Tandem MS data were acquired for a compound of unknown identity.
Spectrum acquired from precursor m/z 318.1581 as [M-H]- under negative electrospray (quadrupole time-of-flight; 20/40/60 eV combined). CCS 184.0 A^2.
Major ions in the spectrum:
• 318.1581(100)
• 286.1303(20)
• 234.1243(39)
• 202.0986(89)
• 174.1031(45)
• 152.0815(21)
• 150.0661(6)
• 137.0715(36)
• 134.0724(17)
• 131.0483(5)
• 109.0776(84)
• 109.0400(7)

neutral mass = 319.1644
precursor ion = C15H20N5O3-
fragments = 234.1243 C12H16N3O2-; 202.0986 C11H12N3O-; 174.1031 C10H12N3-; 137.0715 C7H9N2O-; 109.0776 C6H9N2-
formula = C15H21N5O3
smiles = COC1CC(c2nc(C)no2)N(C(=O)c2cc(C(C)C)[nH]n2)C1
